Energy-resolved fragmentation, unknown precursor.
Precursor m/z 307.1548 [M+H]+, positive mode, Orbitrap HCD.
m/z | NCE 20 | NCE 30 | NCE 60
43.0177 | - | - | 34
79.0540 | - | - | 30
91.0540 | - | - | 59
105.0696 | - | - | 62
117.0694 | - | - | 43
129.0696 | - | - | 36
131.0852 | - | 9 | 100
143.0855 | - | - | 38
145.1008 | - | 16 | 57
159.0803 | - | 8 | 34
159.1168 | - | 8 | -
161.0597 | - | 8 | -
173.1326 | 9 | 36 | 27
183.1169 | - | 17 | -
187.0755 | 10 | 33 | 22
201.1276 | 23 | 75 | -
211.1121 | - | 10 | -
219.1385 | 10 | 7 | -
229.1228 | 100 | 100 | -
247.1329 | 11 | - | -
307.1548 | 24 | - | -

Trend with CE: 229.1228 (C15H17O2+) dominant early, 131.0852 (C10H11+) dominant late.
{"formula": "C17H22O5", "np_class": "Terpenoids > Sesquiterpenoids", "smiles": "C=C1CCC(OC(C)=O)C2(C)CC3(O)OC(=O)C(C)=C3CC12", "name": "(9a-hydroxy-3,8a-dimethyl-5-methylidene-2-oxo-4,4a,6,7,8,9-hexahydrobenzo[f][1]benzofuran-8-yl) acetate"}
